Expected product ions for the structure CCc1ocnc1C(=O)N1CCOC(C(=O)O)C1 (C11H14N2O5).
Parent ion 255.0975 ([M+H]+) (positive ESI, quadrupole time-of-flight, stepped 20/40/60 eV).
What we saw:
minor (0-5%): 68.014
intermediate (5-30%): 86.060; 255.098
dominant (30-100%): 124.040; 209.092
CCS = 151.8
